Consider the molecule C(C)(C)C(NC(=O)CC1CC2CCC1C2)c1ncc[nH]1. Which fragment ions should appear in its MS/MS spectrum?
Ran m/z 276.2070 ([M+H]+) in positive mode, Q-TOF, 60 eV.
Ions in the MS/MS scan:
S (> 30 %) at m/z 123.0923 [C7H11N2+] / 108.0686 [C6H8N2+] / 107.0608 [C6H7N2+] / 82.0532 [C4H6N2+].
M (5–30 %) at m/z 81.0455 [C4H5N2+] / 95.0858 [C7H11+] / 67.0553 [C5H7+] / 69.0455 [C3H5N2+] / 95.0608 / 109.1018 [C8H13+].
CCS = 172.4
